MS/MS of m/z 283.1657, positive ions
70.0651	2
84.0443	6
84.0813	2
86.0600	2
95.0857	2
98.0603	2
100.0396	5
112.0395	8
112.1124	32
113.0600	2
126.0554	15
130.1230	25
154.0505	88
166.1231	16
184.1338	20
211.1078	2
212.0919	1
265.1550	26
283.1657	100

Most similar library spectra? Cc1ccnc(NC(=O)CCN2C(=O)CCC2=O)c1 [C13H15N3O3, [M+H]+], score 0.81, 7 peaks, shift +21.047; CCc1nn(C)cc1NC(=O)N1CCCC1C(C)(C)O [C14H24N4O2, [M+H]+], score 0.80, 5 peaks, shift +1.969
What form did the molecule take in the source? [M+H]+
Neutral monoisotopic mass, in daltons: 282.1580
Which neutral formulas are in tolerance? C14H22N2O4 (+1.7 ppm), C11H23FN2O5 (-2.4 ppm), C15H18N6 (-3.1 ppm), C12H27FN2S2 (-5.5 ppm); 17 CHNOPSFCl formulas within 10 ppm
So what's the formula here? C14H22N2O4
Which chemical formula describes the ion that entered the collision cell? C14H23N2O4+
Key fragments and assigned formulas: 265.1550 C14H21N2O3+, 184.1338 C10H18NO2+, 166.1231 C10H16NO+, 154.0505 C7H8NO3+, 130.1230 C7H16NO+, 126.0554 C6H8NO2+, 112.1124 C7H14N+, 112.0395 C5H6NO2+
Top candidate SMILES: CC1CN(C(=O)CCN2C(=O)CCC2=O)CC(C)(C)O1
What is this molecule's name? 1-[3-oxo-3-(2,2,6-trimethylmorpholin-4-yl)propyl]pyrrolidine-2,5-dione
MS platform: Bruker timsTOF Pro 2
Which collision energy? 20/40/60 eV combined
Collision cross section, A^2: 166.6
